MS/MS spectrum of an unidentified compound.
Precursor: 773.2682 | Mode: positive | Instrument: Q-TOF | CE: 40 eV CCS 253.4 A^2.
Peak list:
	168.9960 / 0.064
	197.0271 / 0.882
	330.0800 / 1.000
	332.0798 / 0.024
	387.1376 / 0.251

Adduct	[2M+H]+
Precursor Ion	C40H45N4O8S2+
Fragments	387.1376 C20H23N2O4S+; 330.0800 C17H16NO4S+; 197.0271 C9H9O3S+; 168.9960 C7H5O3S+
Formula	C20H22N2O4S
Groups	amide, sulfone, benzene ring
Smiles	CCS(=O)(=O)c1ccccc1C(=O)Nc1cc(C(=O)NC2CC2)ccc1C
